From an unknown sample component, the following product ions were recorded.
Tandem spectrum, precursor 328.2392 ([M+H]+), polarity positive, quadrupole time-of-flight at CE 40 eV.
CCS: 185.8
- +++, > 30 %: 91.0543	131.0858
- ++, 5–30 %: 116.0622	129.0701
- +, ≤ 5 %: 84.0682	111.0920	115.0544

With [M+H]+ as the ion type, we get M = 328.2392 - 1.0073 = 327.2319.
My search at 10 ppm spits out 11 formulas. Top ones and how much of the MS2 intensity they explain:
C17H30FN3O2 -0.9 ppm, 32%
C20H29N3O +2.6 ppm, 100%
C13H26FN9 +7.3 ppm, 93%
C17H33N3OS -7.7 ppm, 27%
The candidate C20H29N3O wins on explained fragment intensity; error +2.6 ppm, RDBE 8.
Fragments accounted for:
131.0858 C10H11+, loss of C10H19N3O
129.0701 C10H9+, loss of C10H21N3O
116.0622 C9H8+, loss of C11H22N3O
115.0544 C9H7+, loss of C11H23N3O
111.0920 C6H11N2+, loss of C14H19NO
91.0543 C7H7+, loss of C13H23N3O; benzyl/tropylium
The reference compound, CC(=Cc1ccccc1)CN1CCN(C(C)C(=O)NC2CC2)CC1, has the formula C20H29N3O.
